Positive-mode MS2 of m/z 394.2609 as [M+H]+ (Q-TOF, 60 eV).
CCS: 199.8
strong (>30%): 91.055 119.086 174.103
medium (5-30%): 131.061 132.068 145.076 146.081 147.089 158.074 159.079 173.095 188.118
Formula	C23H31N5O
Smiles	CN1CC(c2ccnc(N(C)C)n2)C2(C1)CN(C(=O)C(C)(C)c1ccccc1)C2
